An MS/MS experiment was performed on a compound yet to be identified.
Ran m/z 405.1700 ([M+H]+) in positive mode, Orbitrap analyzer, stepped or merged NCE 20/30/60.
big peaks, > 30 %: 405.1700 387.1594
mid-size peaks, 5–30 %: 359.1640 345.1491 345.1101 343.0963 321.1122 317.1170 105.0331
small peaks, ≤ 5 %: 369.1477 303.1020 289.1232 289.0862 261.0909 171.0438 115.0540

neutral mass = 404.1624
precursor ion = C25H25O5+
fragments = 387.1594 C25H23O4+; 359.1640 C24H23O3+; 345.1491 C23H21O3+; 343.0963 C22H15O4+; 317.1170 C21H17O3+
neutral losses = H2O (water) to 387.1594, C4H8O2 (C4H8O2) to 317.1170
diagnostic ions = 105.0331 = benzoyl
formula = C25H24O5
rdbe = 14
class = Prenylated neoflavonoids
groups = ketone; phenol; benzene ring
name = MAB5
smiles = CCC(C)C(=O)c1c2c(c3oc(=O)cc(-c4ccccc4)c3c1O)C=CC(C)(C)O2
